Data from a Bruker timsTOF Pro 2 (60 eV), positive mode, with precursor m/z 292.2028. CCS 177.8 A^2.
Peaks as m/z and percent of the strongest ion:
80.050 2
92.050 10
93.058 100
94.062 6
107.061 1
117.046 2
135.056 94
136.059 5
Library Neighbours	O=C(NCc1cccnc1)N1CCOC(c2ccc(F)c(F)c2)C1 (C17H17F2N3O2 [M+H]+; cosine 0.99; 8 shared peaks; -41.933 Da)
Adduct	[M+H]+
Neutral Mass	291.1947
Candidate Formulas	C9H25N9S (+0.6 ppm), C16H25N3O2 (+2.9 ppm), C11H26ClN7 (+5.8 ppm), C9H22FN9O (+8.2 ppm); 9 CHNOPSFCl formulas within 10 ppm
Formula	C16H25N3O2
Fragments	135.056 C7H7N2O+, 93.058 C6H7N+, 92.050 C6H6N+
Rdbe	6
Smiles	CC(C)(C)C1CCN(C(=O)NCc2cccnc2)CC1O
